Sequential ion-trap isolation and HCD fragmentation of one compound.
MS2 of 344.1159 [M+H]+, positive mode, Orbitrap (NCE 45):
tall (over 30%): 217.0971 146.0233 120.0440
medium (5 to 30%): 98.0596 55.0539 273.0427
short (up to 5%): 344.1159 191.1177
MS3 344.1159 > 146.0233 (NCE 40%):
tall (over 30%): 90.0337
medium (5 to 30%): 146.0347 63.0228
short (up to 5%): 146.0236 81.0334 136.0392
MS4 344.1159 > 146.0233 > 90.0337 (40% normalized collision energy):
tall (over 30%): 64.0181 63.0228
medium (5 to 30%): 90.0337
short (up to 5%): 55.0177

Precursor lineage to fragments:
C18H19ClN3O2+ -(C10H15ClN2)-> C8H4NO2+ -(C2O2)-> C6H4N+
Formula: C18H18ClN3O2
Smiles: O=C(Nc1ccc(C(=O)N2CCCC2)cc1)Nc1cccc(Cl)c1
